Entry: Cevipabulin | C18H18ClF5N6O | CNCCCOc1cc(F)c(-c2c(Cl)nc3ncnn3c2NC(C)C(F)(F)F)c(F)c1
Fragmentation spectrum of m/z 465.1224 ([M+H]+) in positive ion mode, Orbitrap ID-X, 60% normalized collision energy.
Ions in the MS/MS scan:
LARGE	72.080 [C4H10N+],261.046
MEDIUM	44.049 [C2H6N+],57.057 [C3H7N+],168.025,235.043,262.054 [C11H6F2N5O+],358.073
